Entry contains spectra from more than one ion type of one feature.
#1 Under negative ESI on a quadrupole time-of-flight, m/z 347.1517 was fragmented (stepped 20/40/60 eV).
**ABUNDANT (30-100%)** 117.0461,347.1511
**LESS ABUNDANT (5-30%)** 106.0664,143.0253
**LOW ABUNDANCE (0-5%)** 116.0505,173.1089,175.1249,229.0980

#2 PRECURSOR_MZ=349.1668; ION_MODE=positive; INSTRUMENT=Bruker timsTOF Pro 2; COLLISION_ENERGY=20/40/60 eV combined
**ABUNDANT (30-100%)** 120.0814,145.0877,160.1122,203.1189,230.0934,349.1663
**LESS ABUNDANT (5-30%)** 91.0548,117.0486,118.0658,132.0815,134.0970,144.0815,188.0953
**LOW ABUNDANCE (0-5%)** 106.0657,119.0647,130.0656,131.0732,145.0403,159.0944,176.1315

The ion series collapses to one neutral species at 348.1590 from 347.1517 as [M-H]-, 348.1595 from 349.1668 as [M+H]+.
1. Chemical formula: C20H20N4O2
2. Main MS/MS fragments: from the [M-H]- precursor, 229.0980 C13H13N2O2-; 143.0253 C8H3N2O-; 117.0461 C7H5N2-; 106.0664 C7H8N-
3. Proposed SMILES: CC1CN(C)c2ccccc2CN1C(=O)C(=O)Nc1ccc(C#N)cc1
